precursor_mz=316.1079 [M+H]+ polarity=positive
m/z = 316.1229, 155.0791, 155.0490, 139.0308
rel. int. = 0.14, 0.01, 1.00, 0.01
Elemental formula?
C19H13N3O2
Give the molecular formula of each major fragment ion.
155.0490 C11H7O+
Suggested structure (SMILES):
O=C(Nc1nnc(-c2ccccc2)o1)c1ccc2ccccc2c1
Instrument:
Orbitrap ID-X
Which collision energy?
20% (normalized)
